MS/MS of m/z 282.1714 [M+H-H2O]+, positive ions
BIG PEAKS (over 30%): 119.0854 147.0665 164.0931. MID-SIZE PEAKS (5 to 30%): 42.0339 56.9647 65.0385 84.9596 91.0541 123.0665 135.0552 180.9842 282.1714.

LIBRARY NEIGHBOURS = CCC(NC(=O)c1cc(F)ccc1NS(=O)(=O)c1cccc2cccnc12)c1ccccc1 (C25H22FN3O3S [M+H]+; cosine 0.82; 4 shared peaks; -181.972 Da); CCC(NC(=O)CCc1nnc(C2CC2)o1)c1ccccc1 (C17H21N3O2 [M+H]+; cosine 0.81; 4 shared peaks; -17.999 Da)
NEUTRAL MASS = 299.1746
FORMULA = C16H21N5O
RDBE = 9
SMILES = Cn1ccc(-c2[nH]ncc2C(=O)NC2CC23CCCCC3)n1
INSTRUMENT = Orbitrap ID-X, MSn scans merged into one pseudo-MS2
COLLISION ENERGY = NCE 20/30/40/60 merged
